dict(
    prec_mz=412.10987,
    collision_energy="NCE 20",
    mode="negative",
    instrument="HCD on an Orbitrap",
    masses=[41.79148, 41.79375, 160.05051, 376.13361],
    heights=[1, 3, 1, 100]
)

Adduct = [M+Cl]-
Candidate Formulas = C18H23N3O4S (-1.2 ppm), C9H22F3N9S2 (+3.4 ppm), C18H21ClFN5O (-3.7 ppm); 51 CHNOPSFCl formulas within 5 ppm
Formula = C18H23N3O4S
Fragments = 376.13361 C18H22N3O4S-
Smiles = CCc1ccc(S(C)(=O)=O)cc1C(=O)Nc1cc(C2CCOCC2)[nH]n1
